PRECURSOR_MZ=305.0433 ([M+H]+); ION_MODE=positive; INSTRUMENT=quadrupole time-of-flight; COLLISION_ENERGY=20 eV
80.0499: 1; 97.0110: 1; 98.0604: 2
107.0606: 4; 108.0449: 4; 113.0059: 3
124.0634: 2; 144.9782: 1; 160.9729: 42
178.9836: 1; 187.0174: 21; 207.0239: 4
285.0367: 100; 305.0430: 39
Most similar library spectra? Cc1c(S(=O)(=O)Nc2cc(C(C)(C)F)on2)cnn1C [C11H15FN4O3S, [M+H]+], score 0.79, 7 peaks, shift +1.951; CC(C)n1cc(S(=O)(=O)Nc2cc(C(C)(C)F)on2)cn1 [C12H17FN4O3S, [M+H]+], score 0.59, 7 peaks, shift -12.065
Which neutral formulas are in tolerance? C6H8F4N6O2S (-1.8 ppm), C8H6F2N6O5 (-2.5 ppm), C11H13FN2O3S2 (+2.8 ppm), C7H14Cl2N4O5 (+6.2 ppm); 76 CHNOPSFCl formulas within 10 ppm
What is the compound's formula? C11H13FN2O3S2
Which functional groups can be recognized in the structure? sulfonamide, thiophene
Structure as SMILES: Cc1ccsc1S(=O)(=O)Nc1cc(C(C)(C)F)on1
